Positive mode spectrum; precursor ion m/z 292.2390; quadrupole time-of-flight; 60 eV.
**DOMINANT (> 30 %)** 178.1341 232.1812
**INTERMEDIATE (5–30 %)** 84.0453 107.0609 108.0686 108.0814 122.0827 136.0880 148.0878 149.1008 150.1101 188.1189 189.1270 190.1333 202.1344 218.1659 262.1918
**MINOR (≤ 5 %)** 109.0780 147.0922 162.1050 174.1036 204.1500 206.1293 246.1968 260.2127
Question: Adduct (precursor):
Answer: [M+H]+
Question: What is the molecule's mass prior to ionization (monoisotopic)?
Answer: 291.2311
Question: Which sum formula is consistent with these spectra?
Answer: C17H29N3O
Question: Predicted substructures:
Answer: alcohol, pyrrolidine, pyrimidine
Question: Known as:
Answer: [1-(2-butyl-6-methylpyrimidin-4-yl)-3-propylpyrrolidin-3-yl]methanol
Question: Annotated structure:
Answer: CCCCc1nc(C)cc(N2CCC(CO)(CCC)C2)n1
